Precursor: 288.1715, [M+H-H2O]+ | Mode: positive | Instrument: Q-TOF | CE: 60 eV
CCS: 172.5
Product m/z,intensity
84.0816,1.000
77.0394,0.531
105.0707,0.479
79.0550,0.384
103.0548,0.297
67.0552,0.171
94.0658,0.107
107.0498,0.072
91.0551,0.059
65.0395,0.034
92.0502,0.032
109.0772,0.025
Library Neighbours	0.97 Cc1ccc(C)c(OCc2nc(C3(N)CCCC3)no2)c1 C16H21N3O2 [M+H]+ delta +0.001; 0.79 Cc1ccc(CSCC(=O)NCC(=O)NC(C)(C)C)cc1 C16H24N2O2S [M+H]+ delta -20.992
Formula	C16H23N3O3
Precursor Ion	C16H22N3O2+
Fragments	94.0658 C6H8N+, 84.0816 C5H10N+, 79.0550 C6H7+, 77.0394 C6H5+, 67.0552 C5H7+
Groups	amide, lactam, morpholine
Smiles	Cn1cccc1C1COCCN1C(=O)CN1CCCCC1=O
